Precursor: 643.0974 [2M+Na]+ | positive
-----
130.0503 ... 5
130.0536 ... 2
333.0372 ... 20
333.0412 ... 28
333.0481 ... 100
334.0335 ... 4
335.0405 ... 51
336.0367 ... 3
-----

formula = C14H15ClN2O2S
smiles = Cc1cc(S(=O)(=O)Nc2ncccc2C)c(C)cc1Cl
instrument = Bruker timsTOF Pro 2
collision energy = 40 eV
ccs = 246.1
